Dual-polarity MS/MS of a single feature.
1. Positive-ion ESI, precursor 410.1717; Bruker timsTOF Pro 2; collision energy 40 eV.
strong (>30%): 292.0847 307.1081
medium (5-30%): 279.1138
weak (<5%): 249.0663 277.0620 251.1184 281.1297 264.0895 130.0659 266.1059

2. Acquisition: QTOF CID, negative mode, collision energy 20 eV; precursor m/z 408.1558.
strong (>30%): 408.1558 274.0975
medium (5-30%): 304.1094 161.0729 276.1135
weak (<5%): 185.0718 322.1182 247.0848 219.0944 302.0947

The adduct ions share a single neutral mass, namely 409.1644 from 410.1717 as [M+H]+, 409.1631 from 408.1558 as [M-H]-.
{"formula": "C22H23N3O5", "fragments": "from the [M+H]+ precursor, 307.1081 C18H15N2O3+; 281.1297 C17H17N2O2+; 279.1138 C17H15N2O2+; 251.1184 C16H15N2O+", "smiles": "COc1ccc(-c2nn(-c3ccccc3)cc2C(=O)N(C)CCC(=O)O)c(OC)c1"}
